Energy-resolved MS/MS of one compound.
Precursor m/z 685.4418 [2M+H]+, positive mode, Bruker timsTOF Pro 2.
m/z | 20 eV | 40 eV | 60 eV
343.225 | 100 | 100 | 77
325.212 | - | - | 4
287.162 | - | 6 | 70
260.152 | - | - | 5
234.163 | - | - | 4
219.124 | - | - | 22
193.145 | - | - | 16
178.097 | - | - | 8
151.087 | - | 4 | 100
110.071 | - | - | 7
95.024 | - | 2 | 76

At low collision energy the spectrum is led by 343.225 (C18H27N6O+); at high energy, 151.087 (C8H11N2O+) takes over.
Fragment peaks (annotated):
343.225 C18H27N6O+; 287.162 C14H19N6O+; 219.124 C11H15N4O+; 193.145 C10H17N4+; 151.087 C8H11N2O+; 95.024 C4H3N2O+
Which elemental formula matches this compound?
C18H26N6O
Structural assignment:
c1(C)ccc(NC2CCN(C(=O)c3cnn(C(C)(C)C)c3)CC2)nn1
